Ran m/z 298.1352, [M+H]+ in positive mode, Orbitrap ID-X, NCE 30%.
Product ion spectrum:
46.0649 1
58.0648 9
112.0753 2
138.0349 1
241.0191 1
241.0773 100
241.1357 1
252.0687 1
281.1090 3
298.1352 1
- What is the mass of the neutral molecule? 297.1277
- Candidate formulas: C17H16FN3O (+0.6 ppm), C10H24N3O3PS (+1.1 ppm), C9H20FN5O3S (+2.8 ppm); 13 CHNOPSFCl formulas within 5 ppm
- Molecular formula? C17H16FN3O
- 2D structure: CCC(N)c1nc2cccc(F)c2c(=O)n1-c1ccccc1
